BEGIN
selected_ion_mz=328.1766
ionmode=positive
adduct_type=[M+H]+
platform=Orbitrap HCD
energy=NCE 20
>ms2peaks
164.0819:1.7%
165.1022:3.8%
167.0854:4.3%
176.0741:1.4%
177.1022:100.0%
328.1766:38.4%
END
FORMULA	C17H21N5O2
SMILES	Cc1ncnc(C(=O)NCc2ccc(N3CCOCC3)nc2)c1C
